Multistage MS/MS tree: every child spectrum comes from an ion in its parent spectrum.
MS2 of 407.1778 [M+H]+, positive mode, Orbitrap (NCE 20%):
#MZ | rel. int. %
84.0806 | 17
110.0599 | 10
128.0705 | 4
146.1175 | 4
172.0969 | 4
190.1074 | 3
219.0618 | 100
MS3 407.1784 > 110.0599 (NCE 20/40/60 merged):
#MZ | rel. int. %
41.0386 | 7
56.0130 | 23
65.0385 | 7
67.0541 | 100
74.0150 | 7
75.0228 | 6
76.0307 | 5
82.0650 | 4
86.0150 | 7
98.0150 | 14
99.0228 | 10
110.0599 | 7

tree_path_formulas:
C21H25F2N2O4+ -(C15H17F2NO3)-> C6H8NO+
Q: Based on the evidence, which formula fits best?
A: C21H24F2N2O4
Q: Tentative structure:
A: O=C(NCc1ccc(Oc2ccccc2F)c(F)c1)N1CCC(OCCO)CC1
